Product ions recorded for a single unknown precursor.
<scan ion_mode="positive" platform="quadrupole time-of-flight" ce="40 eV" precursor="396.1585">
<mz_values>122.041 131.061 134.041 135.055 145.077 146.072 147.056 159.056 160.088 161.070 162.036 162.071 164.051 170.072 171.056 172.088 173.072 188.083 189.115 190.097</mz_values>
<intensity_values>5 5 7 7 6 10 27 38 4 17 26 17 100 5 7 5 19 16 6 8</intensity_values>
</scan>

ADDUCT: [M+H]+
NEUTRAL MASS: 395.1506
PRECURSOR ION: C19H19FN7O2+
FRAGMENTS: 190.097 C10H12N3O+; 161.070 C9H9N2O+; 135.055 C7H7N2O+; 131.061 C8H7N2+
FORMULA: C19H18FN7O2
RDBE: 14
GROUPS: amide; benzene ring; pyridine; piperazine; aryl fluoride
NAME: 2-{4-[1-(4-fluorophenyl)-1H-1,2,3-triazole-4-carbonyl]piperazin-1-yl}pyridine-3-carboxamide
SMILES: NC(=O)c1cccnc1N1CCN(C(=O)c2cn(-c3ccc(F)cc3)nn2)CC1
